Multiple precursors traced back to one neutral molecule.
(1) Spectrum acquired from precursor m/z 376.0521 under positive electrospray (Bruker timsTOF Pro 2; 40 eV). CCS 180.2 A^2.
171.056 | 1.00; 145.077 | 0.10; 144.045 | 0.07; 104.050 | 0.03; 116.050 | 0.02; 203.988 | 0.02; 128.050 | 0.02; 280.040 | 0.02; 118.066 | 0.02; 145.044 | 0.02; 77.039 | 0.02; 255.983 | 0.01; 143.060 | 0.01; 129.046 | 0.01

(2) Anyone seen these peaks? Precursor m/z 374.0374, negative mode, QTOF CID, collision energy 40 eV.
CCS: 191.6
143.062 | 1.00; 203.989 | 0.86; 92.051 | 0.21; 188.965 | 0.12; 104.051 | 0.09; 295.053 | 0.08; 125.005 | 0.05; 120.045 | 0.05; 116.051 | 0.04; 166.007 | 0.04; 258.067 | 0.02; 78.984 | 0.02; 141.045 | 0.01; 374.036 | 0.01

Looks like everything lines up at 375.0448 from 376.0521 as [M+H]+, 375.0447 from 374.0374 as [M-H]- neutral.
Formula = C17H14ClN3O3S
Fragments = from the [M+H]+ precursor, 171.056 C10H7N2O+; 145.077 C9H9N2+
Smiles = CS(=O)(=O)c1cc(NC(=O)c2cnn(-c3ccccc3)c2)ccc1Cl
Name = N-(4-chloro-3-methanesulfonylphenyl)-1-phenyl-1H-pyrazole-4-carboxamide
